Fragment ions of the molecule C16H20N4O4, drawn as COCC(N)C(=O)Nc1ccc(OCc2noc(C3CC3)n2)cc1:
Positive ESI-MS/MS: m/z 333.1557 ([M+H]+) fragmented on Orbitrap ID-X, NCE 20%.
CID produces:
m/e  intensity  assignment
44.049  4  C2H6N+
74.060  100  C3H8NO+
164.082  13  C8H10N3O+
192.077  3  C9H10N3O2+
232.108  14  C12H14N3O2+
